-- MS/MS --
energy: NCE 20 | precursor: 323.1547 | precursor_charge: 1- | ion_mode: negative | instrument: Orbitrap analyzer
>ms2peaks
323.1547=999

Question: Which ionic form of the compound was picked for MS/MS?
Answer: [M-H]-
Question: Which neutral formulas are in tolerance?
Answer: C15H24N4O2S (-0.1 ppm), C14H26ClFN2O3 (+1.2 ppm), C10H25ClN8S (+2.6 ppm); 14 CHNOPSFCl formulas within 5 ppm
Question: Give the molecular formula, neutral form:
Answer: C15H24N4O2S
